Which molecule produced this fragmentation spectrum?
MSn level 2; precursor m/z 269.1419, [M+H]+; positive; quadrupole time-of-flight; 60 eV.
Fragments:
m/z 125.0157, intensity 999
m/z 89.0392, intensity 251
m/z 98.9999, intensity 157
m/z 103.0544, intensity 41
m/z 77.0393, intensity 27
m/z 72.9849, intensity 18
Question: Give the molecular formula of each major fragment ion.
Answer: 125.0157 C7H6Cl+; 89.0392 C7H5+
Question: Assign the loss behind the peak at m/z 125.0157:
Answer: C7H16N2O
Question: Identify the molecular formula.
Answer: C14H21ClN2O
Question: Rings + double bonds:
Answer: 5
Question: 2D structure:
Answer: CC(N)C(=O)N(C)C(c1ccccc1Cl)C(C)C
